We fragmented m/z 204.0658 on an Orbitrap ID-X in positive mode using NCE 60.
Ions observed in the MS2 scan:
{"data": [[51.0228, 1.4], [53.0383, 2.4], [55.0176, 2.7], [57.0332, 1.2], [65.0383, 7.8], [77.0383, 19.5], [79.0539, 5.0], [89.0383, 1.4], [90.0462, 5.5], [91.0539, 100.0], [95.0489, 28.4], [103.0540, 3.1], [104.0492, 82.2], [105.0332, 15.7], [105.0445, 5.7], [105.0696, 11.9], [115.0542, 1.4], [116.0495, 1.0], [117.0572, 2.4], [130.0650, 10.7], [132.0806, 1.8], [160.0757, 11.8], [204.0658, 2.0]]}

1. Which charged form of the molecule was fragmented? [M+H]+
2. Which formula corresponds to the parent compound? C11H9NO3
3. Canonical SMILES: Cc1nc(-c2ccccc2)oc1C(=O)O
